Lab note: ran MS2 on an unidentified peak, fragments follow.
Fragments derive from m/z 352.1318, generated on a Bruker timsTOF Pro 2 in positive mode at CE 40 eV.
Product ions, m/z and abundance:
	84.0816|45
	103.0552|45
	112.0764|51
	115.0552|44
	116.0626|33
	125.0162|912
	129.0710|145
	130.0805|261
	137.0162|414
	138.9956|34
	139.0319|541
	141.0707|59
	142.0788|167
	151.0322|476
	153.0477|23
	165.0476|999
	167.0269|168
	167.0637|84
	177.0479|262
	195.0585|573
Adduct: [M+H]+
Formula: C18H22ClNO4
Name: 1-[4-(4-chlorophenyl)oxane-4-carbonyl]-3-methylpyrrolidine-3-carboxylic acid
Smiles: CC1(C(=O)O)CCN(C(=O)C2(c3ccc(Cl)cc3)CCOCC2)C1
